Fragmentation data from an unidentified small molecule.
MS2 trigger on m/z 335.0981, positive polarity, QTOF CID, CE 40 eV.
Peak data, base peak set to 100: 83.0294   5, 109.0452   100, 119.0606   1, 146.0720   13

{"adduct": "[M+H]+", "neutral_mass": "334.0900", "precursor_ion": "C15H16FN4O2S+", "fragments": "109.0452 C7H6F+", "diagnostic_ions": "109.0452 = fluorobenzyl", "formula": "C15H15FN4O2S", "rdbe": "10", "groups": "nitrile, sulfonamide, benzene ring, pyridine, aryl fluoride", "smiles": "N#Cc1cccnc1NCCNS(=O)(=O)Cc1ccccc1F"}
